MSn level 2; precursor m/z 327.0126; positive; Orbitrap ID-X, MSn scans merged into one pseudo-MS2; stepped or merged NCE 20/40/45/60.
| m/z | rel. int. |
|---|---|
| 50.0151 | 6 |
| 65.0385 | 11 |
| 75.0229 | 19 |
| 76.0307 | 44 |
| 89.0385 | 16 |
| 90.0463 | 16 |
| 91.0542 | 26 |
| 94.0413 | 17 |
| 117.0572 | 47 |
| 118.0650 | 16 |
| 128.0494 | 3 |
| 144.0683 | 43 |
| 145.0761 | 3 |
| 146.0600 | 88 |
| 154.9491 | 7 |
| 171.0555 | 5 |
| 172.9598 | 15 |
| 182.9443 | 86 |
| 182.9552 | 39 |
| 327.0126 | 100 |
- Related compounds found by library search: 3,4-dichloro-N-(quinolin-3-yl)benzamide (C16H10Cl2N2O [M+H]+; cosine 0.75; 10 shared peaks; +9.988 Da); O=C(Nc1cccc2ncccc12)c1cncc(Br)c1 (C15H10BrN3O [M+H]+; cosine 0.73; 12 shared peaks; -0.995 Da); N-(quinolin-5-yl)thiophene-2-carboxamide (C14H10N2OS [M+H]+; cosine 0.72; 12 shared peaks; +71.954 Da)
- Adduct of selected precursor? [M+H]+
- Anyone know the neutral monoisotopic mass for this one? 326.0055
- What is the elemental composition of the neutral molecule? C16H11BrN2O
- 2D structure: O=C(Nc1cccc2ncccc12)c1ccccc1Br
- Give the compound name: 2-bromo-N-quinolin-5-ylbenzamide
